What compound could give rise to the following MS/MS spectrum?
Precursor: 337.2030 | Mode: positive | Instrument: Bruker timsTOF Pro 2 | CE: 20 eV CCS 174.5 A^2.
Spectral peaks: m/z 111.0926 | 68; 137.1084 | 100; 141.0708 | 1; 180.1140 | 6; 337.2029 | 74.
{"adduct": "[M+H]+", "neutral_mass": "336.1950", "precursor_ion": "C20H25N4O+", "fragments": "180.1140 C9H14N3O+; 137.1084 C8H13N2+; 111.0926 C6H11N2+", "formula": "C20H24N4O", "smiles": "Cc1nn(C)c(C)c1C(C)NC(=O)NCc1ccc2ccccc2c1"}
